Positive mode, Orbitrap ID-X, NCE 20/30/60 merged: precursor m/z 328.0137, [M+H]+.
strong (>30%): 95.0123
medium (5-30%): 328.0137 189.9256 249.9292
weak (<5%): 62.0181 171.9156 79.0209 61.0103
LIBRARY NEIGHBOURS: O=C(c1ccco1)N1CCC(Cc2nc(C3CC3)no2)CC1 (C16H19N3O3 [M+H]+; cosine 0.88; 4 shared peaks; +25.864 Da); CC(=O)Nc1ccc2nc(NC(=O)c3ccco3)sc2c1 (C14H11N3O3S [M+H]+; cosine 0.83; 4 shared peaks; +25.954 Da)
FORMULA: C14H11Cl2NO4
PRECURSOR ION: C14H12Cl2NO4+
FRAGMENTS: 95.0123 C5H3O2+
CLASS: Benzenoids / Phenol esters
SMILES: CN(C(=O)C(Cl)Cl)c1ccc(OC(=O)c2ccco2)cc1
NAME: Diloxanide furoate
